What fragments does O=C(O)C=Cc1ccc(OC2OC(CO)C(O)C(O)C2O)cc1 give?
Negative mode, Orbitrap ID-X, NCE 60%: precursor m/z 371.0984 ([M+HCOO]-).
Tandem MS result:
#	mass	Height	Ion
1	163.040	6	C9H7O3-
2	119.050	100	C8H7O-
3	44.998	7	CHO2-
